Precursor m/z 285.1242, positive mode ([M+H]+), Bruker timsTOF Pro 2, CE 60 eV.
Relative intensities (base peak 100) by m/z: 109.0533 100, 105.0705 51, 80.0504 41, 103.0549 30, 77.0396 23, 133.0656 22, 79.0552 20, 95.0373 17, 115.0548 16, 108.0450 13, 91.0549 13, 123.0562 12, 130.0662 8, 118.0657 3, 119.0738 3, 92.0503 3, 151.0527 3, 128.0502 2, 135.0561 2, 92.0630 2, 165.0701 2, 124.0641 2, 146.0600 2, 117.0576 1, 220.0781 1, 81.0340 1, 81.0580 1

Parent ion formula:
C16H17N2O3+
Molecular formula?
C16H16N2O3
Substructure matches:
amide, phenol, benzene ring, pyridine
Structure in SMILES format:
O=C(NCc1cncc(O)c1)C1OCCc2ccccc21
